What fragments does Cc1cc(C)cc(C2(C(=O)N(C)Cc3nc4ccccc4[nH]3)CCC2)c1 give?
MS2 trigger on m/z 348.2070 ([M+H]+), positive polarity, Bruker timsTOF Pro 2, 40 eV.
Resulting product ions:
91.055 / 63 "C7H7+", 116.062 / 53 "C9H8+", 119.086 / 83 "C9H11+", 129.070 / 73 "C10H9+", 131.061 / 184 "C8H7N2+", 131.086 / 999 "C10H11+", 144.094 / 198 "C11H12+", 159.117 / 960 "C12H15+".
CCS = 188.2
